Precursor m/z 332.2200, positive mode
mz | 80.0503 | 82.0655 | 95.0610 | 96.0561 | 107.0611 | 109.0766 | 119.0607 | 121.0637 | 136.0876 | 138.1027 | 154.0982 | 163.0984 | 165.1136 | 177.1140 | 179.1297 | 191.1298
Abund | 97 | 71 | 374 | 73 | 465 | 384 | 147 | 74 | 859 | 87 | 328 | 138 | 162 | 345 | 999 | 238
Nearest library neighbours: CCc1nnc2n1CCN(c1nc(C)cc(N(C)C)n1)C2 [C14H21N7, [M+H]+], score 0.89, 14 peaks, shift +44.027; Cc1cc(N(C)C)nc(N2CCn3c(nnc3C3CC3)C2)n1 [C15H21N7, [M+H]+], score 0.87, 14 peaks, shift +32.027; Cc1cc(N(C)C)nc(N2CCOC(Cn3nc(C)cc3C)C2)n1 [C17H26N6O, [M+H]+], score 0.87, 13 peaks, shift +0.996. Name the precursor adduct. [M+H]+. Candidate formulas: C16H25N7O (+2.0 ppm), C16H33N3S2 (+3.4 ppm), C15H29N3O5 (+6.0 ppm); 16 CHNOPSFCl formulas within 10 ppm. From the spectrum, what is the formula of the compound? C16H25N7O. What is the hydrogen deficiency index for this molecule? 8. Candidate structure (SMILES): Cc1cc(N(C)C)nc(N2CCOC(Cn3nc(C)nc3C)C2)n1. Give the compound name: 2-{2-[(3,5-dimethyl-1H-1,2,4-triazol-1-yl)methyl]morpholin-4-yl}-N,N,6-trimethylpyrimidin-4-amine. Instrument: Bruker timsTOF Pro 2. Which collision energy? 60 eV. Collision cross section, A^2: 177.0.
